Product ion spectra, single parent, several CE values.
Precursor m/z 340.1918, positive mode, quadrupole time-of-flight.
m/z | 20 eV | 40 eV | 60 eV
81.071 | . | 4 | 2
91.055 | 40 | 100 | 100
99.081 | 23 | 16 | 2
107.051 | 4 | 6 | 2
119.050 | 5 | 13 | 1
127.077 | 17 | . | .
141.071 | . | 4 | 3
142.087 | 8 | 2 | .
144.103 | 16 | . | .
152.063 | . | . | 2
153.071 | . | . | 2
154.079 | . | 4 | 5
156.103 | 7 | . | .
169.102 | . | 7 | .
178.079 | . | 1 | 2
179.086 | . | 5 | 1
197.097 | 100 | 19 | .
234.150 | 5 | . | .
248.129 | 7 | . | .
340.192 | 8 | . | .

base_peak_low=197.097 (C14H13O+); base_peak_high=91.055 (C7H7+)
ADDUCT: [M+H]+
FRAGMENTS: 197.097 C14H13O+; 144.103 C7H14NO2+; 127.077 C7H11O2+; 119.050 C8H7O+; 99.081 C6H11O+; 91.055 C7H7+
FORMULA: C21H25NO3
SMILES: O(Cc1ccccc1)c1ccccc1CNC(=O)C1(C)CCOCC1
